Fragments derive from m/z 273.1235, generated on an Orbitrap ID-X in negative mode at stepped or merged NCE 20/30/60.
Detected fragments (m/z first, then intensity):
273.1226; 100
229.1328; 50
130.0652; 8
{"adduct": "[M-H]-", "neutral_mass": "274.1317", "candidate_formulas": "C10H18F4N2O2 (+1.2 ppm), C13H20F2N2S (-2.7 ppm), C15H18N2O3 (-3.5 ppm); 10 CHNOPSFCl formulas within 5 ppm", "formula": "C15H18N2O3", "fragments": "229.1328 C14H17N2O-; 130.0652 C9H8N-", "class": "Organic acids and derivatives / Carboxylic acids and derivatives", "smiles": "CC(C)C(NC(=O)c1ccc2c(ccn2C)c1)C(=O)O"}
